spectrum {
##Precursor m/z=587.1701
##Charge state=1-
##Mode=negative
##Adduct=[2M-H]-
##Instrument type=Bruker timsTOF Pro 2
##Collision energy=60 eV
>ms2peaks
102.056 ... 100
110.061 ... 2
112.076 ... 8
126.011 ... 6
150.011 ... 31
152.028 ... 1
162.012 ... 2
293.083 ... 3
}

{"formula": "C13H15ClN4O2", "fragments": "102.056 C4H8NO2-", "groups": "carboxylic acid, tertiary amine, benzene ring, aryl chloride", "smiles": "O=C(O)C(C)N(C)Cc1cn(-c2ccc(Cl)cc2)nn1"}
